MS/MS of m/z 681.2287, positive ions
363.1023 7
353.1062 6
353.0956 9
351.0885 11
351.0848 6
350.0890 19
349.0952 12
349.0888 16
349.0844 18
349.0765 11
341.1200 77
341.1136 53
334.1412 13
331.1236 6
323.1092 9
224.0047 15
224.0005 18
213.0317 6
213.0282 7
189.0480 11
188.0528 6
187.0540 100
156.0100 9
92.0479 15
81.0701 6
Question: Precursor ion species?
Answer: [2M+H]+
Question: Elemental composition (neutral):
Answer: C15H20N2O5S
Question: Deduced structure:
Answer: C1CCC(C(C(=O)O)C(=O)Nc2cccc(S(=O)(=O)NC)c2)C1
Question: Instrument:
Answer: Bruker timsTOF Pro 2
Question: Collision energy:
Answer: stepped 20/40/60 eV
Question: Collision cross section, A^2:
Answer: 245.6
